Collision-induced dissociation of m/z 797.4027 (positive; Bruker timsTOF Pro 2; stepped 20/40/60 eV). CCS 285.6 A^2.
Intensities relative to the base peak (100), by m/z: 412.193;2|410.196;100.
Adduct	[2M+Na]+
Formula	C23H25N5O
Fragments	410.196 C23H25N5NaO+
